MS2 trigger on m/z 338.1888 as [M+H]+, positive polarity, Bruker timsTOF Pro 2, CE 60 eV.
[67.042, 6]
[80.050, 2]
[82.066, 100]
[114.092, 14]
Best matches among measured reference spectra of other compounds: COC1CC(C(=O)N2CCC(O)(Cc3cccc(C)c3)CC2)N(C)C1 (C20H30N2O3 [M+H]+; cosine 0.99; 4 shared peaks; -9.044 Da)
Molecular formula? C17H24FN3O3
Predicted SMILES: COC1CC(C(=O)N2CCC(Oc3ncccc3F)CC2)N(C)C1
